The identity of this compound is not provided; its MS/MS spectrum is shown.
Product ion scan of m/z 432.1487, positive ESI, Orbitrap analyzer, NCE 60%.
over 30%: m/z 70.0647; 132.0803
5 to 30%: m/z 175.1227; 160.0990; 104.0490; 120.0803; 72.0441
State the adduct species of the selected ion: [M+H]+
Which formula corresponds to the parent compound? C20H19F6N3O
Which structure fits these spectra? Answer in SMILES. FC(F)(F)c1cc(NC(=O)CN2CCN(c3ccccc3)CC2)cc(C(F)(F)F)c1
